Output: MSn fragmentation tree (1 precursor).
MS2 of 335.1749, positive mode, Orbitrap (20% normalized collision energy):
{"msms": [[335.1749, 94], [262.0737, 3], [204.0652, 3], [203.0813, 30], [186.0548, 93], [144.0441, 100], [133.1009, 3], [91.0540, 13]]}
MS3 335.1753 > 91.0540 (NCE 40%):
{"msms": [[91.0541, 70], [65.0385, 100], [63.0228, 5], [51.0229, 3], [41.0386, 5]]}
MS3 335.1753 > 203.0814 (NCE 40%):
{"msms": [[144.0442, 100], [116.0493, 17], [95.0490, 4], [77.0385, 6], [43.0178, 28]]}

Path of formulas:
C21H23N2O2+ -(C14H16N2O2)-> C7H7+
C21H23N2O2+ -(C10H12)-> C11H11N2O2+
ADDUCT	[M+H]+
FORMULA	C21H22N2O2
SMILES	c1ccc(CCC(C)NC(=O)c2c(-c3ccccc3)noc2C)cc1
NAME	5-methyl-3-phenyl-N-(4-phenylbutan-2-yl)-1,2-oxazole-4-carboxamide
